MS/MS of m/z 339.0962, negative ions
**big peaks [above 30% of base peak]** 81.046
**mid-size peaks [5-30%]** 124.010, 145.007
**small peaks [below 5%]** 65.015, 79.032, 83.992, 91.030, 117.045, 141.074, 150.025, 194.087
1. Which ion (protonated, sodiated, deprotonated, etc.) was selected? [M-H]-
2. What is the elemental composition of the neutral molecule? C14H20N4O2S2
3. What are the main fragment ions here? 145.007 C4H5N2O2S-, 124.010 C5H4N2S-, 81.046 C4H5N2-, 79.032 C4H3N2-
4. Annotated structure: CCCC1CCc2nc(NS(=O)(=O)c3cnn(C)c3)sc2C1
5. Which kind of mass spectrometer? Bruker timsTOF Pro 2
6. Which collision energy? 60 eV
7. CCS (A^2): 186.0
